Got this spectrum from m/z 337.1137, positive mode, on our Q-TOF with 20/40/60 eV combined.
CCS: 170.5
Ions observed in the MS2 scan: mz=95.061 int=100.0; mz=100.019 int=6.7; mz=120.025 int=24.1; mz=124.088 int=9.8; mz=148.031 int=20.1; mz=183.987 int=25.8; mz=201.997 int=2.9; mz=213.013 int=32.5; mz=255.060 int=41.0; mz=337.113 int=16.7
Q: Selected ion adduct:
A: [M+H]+
Q: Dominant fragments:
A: 255.060 C11H12FN2O2S+, 213.013 C8H6FN2O2S+, 183.987 C7H3FNO2S+
Q: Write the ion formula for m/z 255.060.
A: C11H12FN2O2S+
Q: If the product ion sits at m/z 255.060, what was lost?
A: C4H6N2
Q: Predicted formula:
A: C15H17FN4O2S
Q: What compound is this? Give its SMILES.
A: CCCN(Cc1cnn(C)c1)S(=O)(=O)c1cccc(F)c1C#N
